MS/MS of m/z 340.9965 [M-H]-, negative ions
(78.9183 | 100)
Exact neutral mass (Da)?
342.0038
Formula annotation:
C13H15BrN2O2S
Peaks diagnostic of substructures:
78.9183 = bromide
Which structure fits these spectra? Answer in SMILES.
Cc1cccc(S(=O)(=O)NC2(C#N)CC2(C)C)c1Br
Which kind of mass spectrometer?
Orbitrap ID-X
Which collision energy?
60% (normalized)
